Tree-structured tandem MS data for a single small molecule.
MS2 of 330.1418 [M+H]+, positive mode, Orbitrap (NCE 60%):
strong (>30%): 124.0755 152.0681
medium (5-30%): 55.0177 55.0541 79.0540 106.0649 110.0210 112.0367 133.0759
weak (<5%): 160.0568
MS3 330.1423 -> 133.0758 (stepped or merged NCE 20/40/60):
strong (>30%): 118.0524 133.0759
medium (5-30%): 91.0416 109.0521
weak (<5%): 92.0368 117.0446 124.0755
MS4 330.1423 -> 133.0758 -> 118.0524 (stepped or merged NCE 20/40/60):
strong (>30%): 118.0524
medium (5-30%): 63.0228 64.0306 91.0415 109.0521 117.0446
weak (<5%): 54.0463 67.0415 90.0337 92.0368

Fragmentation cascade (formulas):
C15H19F3N3O2+ -(C7H10F3NO2)-> C8H9N2+ -(CH3)-> C7H6N2+
formula: C15H18F3N3O2
smiles: CCc1ccnc(C(=O)NC2CCCN(CC(F)(F)F)C2=O)c1
